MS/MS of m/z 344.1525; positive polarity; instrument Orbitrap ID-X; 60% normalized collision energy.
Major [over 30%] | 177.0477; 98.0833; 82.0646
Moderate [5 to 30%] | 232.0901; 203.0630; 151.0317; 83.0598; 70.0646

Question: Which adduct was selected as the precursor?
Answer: [M+H]+
Question: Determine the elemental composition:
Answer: C17H21N5OS
Question: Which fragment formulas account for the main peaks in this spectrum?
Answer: 232.0901 C12H14N3S+, 203.0630 C11H11N2S+, 177.0477 C9H9N2S+, 151.0317 C7H7N2S+, 98.0833 C5H10N2+, 83.0598 C4H7N2+, 82.0646 C5H8N+, 70.0646 C4H8N+
Question: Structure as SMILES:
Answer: CC(C)c1noc(CN2CCN(c3nsc4ccccc34)CC2)n1
